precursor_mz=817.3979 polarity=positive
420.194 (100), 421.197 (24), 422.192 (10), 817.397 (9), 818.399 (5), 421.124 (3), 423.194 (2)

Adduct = [2M+Na]+
Neutral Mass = 397.2035
Formula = C19H31N3O4S
Rdbe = 6
Instrument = Bruker timsTOF Pro 2
Collision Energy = 20 eV
Ccs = 275.0
